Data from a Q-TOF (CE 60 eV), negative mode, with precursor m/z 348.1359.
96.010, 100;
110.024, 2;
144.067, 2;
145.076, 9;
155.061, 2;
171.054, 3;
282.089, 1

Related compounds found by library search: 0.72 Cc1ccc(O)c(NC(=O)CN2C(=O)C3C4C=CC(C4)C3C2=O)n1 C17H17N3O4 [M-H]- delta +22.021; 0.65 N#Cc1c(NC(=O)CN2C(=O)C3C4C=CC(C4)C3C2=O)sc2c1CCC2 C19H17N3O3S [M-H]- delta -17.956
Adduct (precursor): [M-H]-
Which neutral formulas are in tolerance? C20H19N3O3 (+1.5 ppm), C18H21F2N3S (+2.2 ppm), C15H20ClN7O (+4.0 ppm), C15H25F2N3S2 (-7.5 ppm), C14H24ClN3O5 (+7.8 ppm); 65 CHNOPSFCl formulas within 10 ppm
Deduce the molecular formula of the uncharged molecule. C20H19N3O3
Which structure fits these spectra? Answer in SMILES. c1(NC(=O)CN2C(=O)C3C4C=CC(C4)C3C2=O)ccc2[nH]c(C)cc2c1
Can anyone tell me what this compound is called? 2-{3,5-dioxo-4-azatricyclo[5.2.1.0,2,6]dec-8-en-4-yl}-N-(2-methyl-1H-indol-5-yl)acetamide
